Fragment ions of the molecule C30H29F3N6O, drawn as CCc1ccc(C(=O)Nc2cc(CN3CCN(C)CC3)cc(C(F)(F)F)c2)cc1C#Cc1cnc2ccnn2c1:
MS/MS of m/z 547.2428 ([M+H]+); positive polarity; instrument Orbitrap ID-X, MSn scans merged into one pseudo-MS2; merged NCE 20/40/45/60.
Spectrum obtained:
> 30 % at m/z 58.0650 98.0837 99.0915 200.0319.
5–30 % at m/z 42.0339 56.0494 70.0650 83.0603 100.0993 152.0305 232.0872 246.1028 247.1106 274.0982 547.2421.
≤ 5 % at m/z 69.0446 84.0681 97.0759 101.1071 150.0349.
